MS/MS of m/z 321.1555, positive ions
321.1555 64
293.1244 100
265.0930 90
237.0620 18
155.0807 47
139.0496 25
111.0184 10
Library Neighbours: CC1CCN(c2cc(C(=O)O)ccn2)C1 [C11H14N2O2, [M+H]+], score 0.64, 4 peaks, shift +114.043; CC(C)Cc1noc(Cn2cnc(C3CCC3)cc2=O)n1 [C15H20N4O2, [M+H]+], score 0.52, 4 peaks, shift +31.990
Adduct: [M+H]+
Neutral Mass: 320.1485
Candidate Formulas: C13H22F2N4OS (0.0 ppm), C15H20N4O4 (-0.7 ppm), C11H24F3N2O3P (+1.7 ppm), C14H24O8 (+3.5 ppm), C15H23ClF2N2O (+4.8 ppm); 17 CHNOPSFCl formulas within 5 ppm
Formula: C15H20N4O4
Precursor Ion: C15H21N4O4+
Fragments: 293.1244 C13H17N4O4+, 265.0930 C11H13N4O4+, 155.0807 C7H11N2O2+, 139.0496 C6H7N2O2+
Rdbe: 8
Name: ethyl 1-(4,6-diethoxy-2-pyrimidinyl)-5-methyl-1H-pyrazole-4-carboxylate
Smiles: CCOC(=O)c1cnn(-c2nc(OCC)cc(OCC)n2)c1C
Instrument: Orbitrap ID-X
Collision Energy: 30% (normalized)
